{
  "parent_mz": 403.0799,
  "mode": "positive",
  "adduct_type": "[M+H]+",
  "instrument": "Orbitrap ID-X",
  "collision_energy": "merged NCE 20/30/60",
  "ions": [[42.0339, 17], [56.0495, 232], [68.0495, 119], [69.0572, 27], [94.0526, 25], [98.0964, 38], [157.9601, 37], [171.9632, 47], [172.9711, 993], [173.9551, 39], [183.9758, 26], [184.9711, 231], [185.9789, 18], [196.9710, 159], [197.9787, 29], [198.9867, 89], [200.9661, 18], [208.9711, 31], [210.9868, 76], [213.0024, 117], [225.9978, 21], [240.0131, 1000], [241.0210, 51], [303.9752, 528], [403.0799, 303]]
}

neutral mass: 402.0725
formula: C15H23BrN4O2S
rdbe: 6
groups: aniline nitrogen; sulfonamide; pyridine; piperidine; piperazine; aryl bromide
smiles: C1CN(S(=O)(=O)N2CCC(C)CC2)CCN1c1ccc(Br)cn1
